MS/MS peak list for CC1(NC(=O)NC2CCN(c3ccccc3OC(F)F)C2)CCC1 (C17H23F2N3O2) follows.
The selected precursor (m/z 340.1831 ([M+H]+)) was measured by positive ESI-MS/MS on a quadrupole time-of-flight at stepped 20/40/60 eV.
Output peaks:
229.1161: 100 (C11H15F2N2O+), 212.0892: 61 (C11H12F2NO+), 340.1841: 40 (C17H24F2N3O2+), 255.0950: 17 (C12H13F2N2O2+), 209.1094: 15, 172.0754: 12 (C11H10NO+), 161.0736: 11, 189.1034: 10, 160.0766: 9, 162.0923: 6, 192.0828: 6, 235.0887: 6 (C12H12FN2O2+)
Ion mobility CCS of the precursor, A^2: 176.5
